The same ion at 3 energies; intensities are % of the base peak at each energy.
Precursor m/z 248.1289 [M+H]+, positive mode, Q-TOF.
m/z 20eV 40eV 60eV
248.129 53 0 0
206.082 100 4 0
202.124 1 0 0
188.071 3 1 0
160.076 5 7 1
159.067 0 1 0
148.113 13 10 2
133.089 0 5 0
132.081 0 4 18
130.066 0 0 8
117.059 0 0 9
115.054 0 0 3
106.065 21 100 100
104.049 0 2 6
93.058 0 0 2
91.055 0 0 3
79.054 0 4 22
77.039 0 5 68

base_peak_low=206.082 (C11H12NO3+); base_peak_high=106.065 (C7H8N+)
fragments	206.082 C11H12NO3+; 148.113 C10H14N+; 132.081 C9H10N+; 106.065 C7H8N+; 79.054 C6H7+; 77.039 C6H5+
formula	C14H17NO3
smiles	CC(C)c1ccc(N2CC(C(=O)O)CC2=O)cc1
